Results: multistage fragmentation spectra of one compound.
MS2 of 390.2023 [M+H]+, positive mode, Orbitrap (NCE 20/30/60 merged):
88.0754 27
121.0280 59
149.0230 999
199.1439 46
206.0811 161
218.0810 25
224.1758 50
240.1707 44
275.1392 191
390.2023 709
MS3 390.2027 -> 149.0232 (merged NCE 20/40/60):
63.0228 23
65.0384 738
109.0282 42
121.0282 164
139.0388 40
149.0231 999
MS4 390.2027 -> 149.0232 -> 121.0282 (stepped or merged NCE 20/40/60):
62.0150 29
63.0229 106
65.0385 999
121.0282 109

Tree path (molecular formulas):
C20H28N3O5+ -(C12H23N3O2)-> C8H5O3+ -(CO)-> C7H5O2+
formula	C20H27N3O5
smiles	COCCN1CCC(N2CCCN(C(=O)c3ccc4c(c3)OCO4)CC2)C1=O
name	3-[4-(2H-1,3-BENZODIOXOLE-5-CARBONYL)-1,4-DIAZEPAN-1-YL]-1-(2-METHOXYETHYL)PYRROLIDIN-2-ONE
